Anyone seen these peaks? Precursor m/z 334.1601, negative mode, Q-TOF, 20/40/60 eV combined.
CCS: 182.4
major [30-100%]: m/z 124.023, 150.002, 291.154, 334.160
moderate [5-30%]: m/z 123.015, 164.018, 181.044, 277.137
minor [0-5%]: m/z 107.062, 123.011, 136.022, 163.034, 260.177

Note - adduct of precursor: [M-H]-. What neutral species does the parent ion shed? CHNO (isocyanic acid) to 291.154. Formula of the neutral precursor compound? C17H25N3O2S. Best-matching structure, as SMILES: CN(CC(=O)Nc1ccccc1SCC(N)=O)C1CCCCC1.
